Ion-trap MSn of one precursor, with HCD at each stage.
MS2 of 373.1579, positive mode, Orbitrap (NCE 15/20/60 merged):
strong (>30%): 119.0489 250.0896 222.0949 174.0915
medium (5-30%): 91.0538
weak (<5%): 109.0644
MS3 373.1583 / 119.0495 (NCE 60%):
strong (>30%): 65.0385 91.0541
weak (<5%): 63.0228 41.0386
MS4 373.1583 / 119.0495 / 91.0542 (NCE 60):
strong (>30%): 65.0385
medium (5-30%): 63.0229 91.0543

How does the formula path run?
C20H25N2O3S+, minus C12H18N2O2S gives C8H7O+, minus CO gives C7H7+
{"adduct": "[M+H]+", "formula": "C20H24N2O3S", "smiles": "COc1ccc(NC(=O)C(CCSC)NC(=O)c2ccc(C)cc2)cc1"}
